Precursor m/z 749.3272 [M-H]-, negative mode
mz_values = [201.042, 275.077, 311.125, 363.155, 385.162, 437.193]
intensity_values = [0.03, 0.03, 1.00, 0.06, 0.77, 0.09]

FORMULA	C37H42N12O6
PRECURSOR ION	C37H41N12O6-
FRAGMENTS	437.193 C22H25N6O4-, 201.042 C9H5N4O2-
RDBE	23
GROUPS	amide, alcohol, benzene ring, imidazole, pyrazole
NAME	STING agonist-3
SMILES	CCn1nc(C)cc1C(=O)Nc1nc2cc(C(N)=O)ccc2n1CC=CCn1c(NC(=O)c2cc(C)nn2CC)nc2cc(C(N)=O)cc(OCCCO)c21
INSTRUMENT	Orbitrap ID-X
COLLISION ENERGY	NCE 30%
